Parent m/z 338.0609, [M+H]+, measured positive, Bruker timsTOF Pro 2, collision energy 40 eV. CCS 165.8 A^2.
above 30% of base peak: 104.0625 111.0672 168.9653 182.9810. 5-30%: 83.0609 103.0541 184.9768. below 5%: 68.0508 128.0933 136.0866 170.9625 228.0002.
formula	C13H16BrN5O
smiles	CC(C)(NC(=O)CCc1ccc(Br)cc1)c1nnn[nH]1
